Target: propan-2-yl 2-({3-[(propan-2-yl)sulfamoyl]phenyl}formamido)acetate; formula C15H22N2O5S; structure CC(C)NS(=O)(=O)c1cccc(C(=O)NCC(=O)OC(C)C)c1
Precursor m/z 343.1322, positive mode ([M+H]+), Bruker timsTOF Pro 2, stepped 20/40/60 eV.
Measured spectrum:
<pre>
70.065 / 5 (C4H8N+)
75.022 / 12 (C6H3+)
105.030 / 14
105.034 / 52 (C7H5O+)
120.022 / 8
121.026 / 6
121.030 / 31
168.997 / 29 (C7H5O3S+)
178.094 / 5
184.007 / 9 (C7H6NO3S+)
184.011 / 7
226.053 / 100 (C10H12NO3S+)
226.059 / 20
227.051 / 7
227.066 / 12
228.052 / 6
228.062 / 5
283.072 / 7
284.076 / 5
301.084 / 19 (C12H17N2O5S+)
</pre>
